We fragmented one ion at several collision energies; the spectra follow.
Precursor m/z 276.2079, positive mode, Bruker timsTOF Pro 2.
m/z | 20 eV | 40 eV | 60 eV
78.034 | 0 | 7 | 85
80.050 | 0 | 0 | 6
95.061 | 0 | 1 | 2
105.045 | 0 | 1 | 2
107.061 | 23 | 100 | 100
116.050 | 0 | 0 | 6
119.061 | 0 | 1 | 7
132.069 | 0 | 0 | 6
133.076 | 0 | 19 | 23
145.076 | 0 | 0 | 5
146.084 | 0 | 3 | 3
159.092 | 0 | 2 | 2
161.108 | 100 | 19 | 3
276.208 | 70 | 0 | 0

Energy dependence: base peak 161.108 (C10H13N2+) at low CE -> 107.061 (C6H7N2+) at high CE.
1. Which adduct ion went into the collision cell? [M+H]+
2. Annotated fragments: 161.108 C10H13N2+; 133.076 C8H9N2+; 107.061 C6H7N2+; 78.034 C5H4N+
3. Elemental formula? C16H25N3O
4. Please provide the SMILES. OC1CCCCC1NC1CCN(c2ccccn2)CC1
